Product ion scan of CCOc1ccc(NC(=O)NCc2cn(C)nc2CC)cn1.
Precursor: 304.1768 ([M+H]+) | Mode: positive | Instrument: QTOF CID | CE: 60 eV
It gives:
* 76.019 / 0.04 (C5H2N+)
* 80.050 / 0.02 (C5H6N+)
* 91.030 / 0.24 (C5H3N2+)
* 93.045 / 0.08 (C5H5N2+)
* 95.061 / 0.03 (C5H7N2+)
* 111.056 / 0.07 (C5H7N2O+)
* 119.025 / 1.00 (C6H3N2O+)
* 123.092 / 0.16 (C7H11N2+)
* 137.035 / 0.61 (C6H5N2O2+)
Ion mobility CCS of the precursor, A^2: 179.9
